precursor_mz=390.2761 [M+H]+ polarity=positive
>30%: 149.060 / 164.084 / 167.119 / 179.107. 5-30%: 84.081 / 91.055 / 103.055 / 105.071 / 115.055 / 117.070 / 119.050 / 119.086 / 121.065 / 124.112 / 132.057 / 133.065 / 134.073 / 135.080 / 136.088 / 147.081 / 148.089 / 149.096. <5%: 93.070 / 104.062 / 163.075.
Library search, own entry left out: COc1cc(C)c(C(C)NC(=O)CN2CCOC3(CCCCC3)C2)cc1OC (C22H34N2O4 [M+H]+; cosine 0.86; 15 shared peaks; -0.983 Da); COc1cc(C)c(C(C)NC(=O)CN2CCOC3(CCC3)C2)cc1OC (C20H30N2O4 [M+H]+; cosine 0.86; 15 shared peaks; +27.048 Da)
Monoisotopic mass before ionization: 389.2678
Give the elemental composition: C22H35N3O3
Assign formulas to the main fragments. 179.107 C11H15O2+; 167.119 C9H15N2O+; 149.060 C9H9O2+; 148.089 C8H10N3+; 91.055 C7H7+
Structurally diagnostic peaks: 91.055 = benzyl/tropylium
What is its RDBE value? 7
Functional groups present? methoxy, tertiary amine, urea, benzene ring, piperidine
Identify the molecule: N-[1-(3,4-dimethoxy-2-methylphenyl)ethyl]-[1,4'-bipiperidine]-1'-carboxamide
Predicted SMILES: COc1ccc(C(C)NC(=O)N2CCC(N3CCCCC3)CC2)c(C)c1OC
Instrument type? Bruker timsTOF Pro 2
Which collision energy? 60 eV
CCS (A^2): 187.3
